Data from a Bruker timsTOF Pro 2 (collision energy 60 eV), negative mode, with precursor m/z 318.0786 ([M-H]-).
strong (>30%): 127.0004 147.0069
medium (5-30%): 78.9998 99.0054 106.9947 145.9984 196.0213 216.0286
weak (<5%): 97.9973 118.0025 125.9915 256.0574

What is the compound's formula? C14H16F3NO2S. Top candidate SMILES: CCSC1CCC(NC(=O)c2cc(F)c(F)c(O)c2F)C1.
